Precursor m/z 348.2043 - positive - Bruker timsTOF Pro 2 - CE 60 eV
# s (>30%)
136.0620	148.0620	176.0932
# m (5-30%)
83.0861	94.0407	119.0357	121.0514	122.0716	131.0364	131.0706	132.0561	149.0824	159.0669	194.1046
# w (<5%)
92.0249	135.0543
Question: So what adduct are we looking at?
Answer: [M+H]+
Question: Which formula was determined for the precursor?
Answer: C17H26N5O3+
Question: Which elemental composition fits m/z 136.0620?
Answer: C5H6N5+
Question: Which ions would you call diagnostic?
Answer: 136.0620 = protonated adenine
Question: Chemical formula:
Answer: C17H25N5O3
Question: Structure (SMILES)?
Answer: CC(OC1CCCCC1)C(=O)OCCCn1cnc2c(N)ncnc21
